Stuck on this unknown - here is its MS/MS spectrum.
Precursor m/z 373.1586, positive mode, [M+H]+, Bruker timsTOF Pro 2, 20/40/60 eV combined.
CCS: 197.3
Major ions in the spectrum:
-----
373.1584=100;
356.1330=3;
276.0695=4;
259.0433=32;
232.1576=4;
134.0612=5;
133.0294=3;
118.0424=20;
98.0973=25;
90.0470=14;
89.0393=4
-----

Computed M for [M+H]+: 373.1586 - 1.0073 = 372.1513
formula_candidates=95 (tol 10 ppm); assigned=C20H24N2O3S; error=+1.5 ppm; rdbe=10
Main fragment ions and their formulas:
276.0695 C14H14NO3S+, loss of C6H11N
259.0433 C14H11O3S+, loss of C6H14N2
232.1576 C14H20N2O+, loss of C6H5O2S
134.0612 C8H8NO+, loss of C12H17NO2S
118.0424 C8H6O+, loss of C12H19N2O2S
98.0973 C6H12N+, loss of C14H13NO3S
90.0470 C7H6+, loss of C13H19N2O3S
89.0393 C7H5+, loss of C13H20N2O3S
Substructures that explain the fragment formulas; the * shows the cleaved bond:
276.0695 *NC(=O)c1cccc(CS(=O)(=O)c2ccccc2)c1
259.0433 *C(=O)c1cccc(CS(=O)(=O)c2ccccc2)c1
232.1576 *Cc1cccc(C(=O)NC2CCNC(C)C2)c1
134.0612 *Cc1cccc(C(=O)N*)c1
Final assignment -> 3-[(benzenesulfonyl)methyl]-N-(2-methylpiperidin-4-yl)benzamide, C20H24N2O3S, c1ccc(CS(=O)(=O)c2ccccc2)cc1C(=O)NC1CCNC(C)C1
